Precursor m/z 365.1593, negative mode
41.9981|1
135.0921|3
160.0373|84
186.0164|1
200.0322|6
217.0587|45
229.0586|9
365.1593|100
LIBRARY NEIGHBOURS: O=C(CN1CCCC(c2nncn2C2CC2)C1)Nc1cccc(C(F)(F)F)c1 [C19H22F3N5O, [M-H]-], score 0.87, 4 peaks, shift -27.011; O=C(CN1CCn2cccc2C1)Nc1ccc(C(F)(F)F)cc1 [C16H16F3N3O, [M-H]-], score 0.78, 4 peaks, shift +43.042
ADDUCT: [M-H]-
FORMULA: C18H21F3N4O
PRECURSOR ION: C18H20F3N4O-
FRAGMENTS: 160.0373 C7H5F3N-, 135.0921 C8H11N2-
RDBE: 9
GROUPS: amide; tertiary amine; benzene ring; piperidine; pyrazole; trifluoromethyl
SMILES: Cn1nccc1C1CCCN(CC(=O)Nc2cccc(C(F)(F)F)c2)C1
INSTRUMENT: Orbitrap ID-X
COLLISION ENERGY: NCE 20/45/60 merged
